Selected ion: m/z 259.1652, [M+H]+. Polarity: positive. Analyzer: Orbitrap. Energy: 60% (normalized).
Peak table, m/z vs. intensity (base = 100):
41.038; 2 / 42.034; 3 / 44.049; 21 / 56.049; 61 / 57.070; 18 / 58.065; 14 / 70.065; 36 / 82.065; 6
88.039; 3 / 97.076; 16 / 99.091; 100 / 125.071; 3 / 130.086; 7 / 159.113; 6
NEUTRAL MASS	258.1580
FORMULA	C12H22N2O4
RDBE	3
GROUPS	ester, methoxy, secondary amine, carbamate, piperazine
SMILES	COC(=O)C1CN(C(=O)OC(C)(C)C)C(C)CN1
